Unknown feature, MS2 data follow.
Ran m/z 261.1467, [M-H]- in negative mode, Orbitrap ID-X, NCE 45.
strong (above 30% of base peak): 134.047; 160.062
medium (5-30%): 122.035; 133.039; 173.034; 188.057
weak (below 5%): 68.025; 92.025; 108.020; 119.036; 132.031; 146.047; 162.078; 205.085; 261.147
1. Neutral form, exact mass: 262.1542
2. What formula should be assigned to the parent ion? C12H17N6O-
3. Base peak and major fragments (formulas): 188.057 C8H6N5O-, 173.034 C7H3N5O-, 160.062 C7H6N5-, 134.047 C5H4N5-, 133.039 C5H3N5-
4. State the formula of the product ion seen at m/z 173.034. C7H3N5O-
5. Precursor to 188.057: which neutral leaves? C4H11N
6. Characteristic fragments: 134.047 = deprotonated adenine
7. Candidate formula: C12H18N6O
8. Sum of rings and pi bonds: 7
9. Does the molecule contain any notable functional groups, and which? amide; aniline nitrogen; imidazole; pyrimidine
10. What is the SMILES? CC(Nc1ncnc2nc[nH]c12)C(=O)NC(C)(C)C
